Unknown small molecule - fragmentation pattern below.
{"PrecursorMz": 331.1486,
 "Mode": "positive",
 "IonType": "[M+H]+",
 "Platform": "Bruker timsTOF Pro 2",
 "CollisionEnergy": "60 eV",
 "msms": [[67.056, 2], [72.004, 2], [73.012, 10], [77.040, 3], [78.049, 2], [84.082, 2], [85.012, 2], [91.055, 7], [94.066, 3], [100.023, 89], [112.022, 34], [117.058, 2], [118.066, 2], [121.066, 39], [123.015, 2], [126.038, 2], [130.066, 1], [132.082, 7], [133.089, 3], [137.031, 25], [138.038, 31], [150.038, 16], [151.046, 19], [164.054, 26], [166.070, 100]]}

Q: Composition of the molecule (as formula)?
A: C18H22N2O2S
Q: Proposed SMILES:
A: COc1ccc(CC(=O)NC2(c3nc(C)cs3)CCCC2)cc1
